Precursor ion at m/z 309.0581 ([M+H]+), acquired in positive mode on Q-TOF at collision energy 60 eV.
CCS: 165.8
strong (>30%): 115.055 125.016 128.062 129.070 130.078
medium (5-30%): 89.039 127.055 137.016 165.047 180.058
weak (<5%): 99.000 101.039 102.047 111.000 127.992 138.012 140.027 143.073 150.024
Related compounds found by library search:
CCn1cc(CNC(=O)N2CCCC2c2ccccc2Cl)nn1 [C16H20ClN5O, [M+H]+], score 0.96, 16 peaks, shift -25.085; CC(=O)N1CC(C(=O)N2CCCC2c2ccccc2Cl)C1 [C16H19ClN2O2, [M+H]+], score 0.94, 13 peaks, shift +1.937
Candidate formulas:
C6H12F4N6S2 (+2.4 ppm), C13H13ClN4OS (+3.1 ppm), C11H15ClFN2O3P (+5.0 ppm), C11H9FN6O2S (+5.4 ppm), C15H11ClF2N2O (-6.4 ppm); 77 CHNOPSFCl formulas within 10 ppm
Molecular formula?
C13H13ClN4OS
Assign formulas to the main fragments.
130.078 C10H10+; 129.070 C10H9+; 125.016 C7H6Cl+
Degrees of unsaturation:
9
Give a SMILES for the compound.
O=C(Nc1cnns1)N1CCCC1c1ccccc1Cl
Assigned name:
2-(2-chlorophenyl)-N-(1,2,3-thiadiazol-5-yl)pyrrolidine-1-carboxamide
